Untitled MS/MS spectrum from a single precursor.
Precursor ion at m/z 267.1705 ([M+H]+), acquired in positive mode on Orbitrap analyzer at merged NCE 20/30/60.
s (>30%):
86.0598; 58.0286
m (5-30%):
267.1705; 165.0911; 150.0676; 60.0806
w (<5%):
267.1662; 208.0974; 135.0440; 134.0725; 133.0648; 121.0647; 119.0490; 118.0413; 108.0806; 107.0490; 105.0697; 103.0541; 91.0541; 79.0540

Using [M+H]+, the arithmetic 267.1705 - 1.0073 gives 266.1632 Da for M.
Formula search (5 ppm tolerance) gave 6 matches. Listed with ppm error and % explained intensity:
C14H22N2O3 +0.7 ppm, 100%
C7H22N8OS -1.9 ppm, 89%
C9H23ClN6O +3.9 ppm, 90%
C8H23N6O2P +4.6 ppm, 92%
Anyone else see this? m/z 208.0974 fits C11H14NO3+ from C14H22N2O3 but nothing from C8H23N6O2P.
Since C14H22N2O3 explains more fragment intensity than any rival, it was chosen (+0.7 ppm, RDBE 5).
Diagnostic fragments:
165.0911 C10H13O2+, loss of C4H10N2O
150.0676 C9H10O2+, loss of C5H13N2O
135.0440 C8H7O2+, loss of C6H16N2O
86.0598 C4H8NO+, loss of C10H15NO2
60.0806 C3H10N+, loss of C11H13NO3
58.0286 C2H4NO+, loss of C12H19NO2
Matched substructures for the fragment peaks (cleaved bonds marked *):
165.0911 *CCc1ccc(OC)c(OC)c1
150.0676 *Cc1ccc(OC)c(OC)c1
135.0440 *c1ccc(OC)c(OC)c1
86.0598 *C(=O)N(C)CC
Solution: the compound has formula C14H22N2O3 and SMILES CCN(C)C(=O)NCCc1ccc(OC)c(OC)c1.
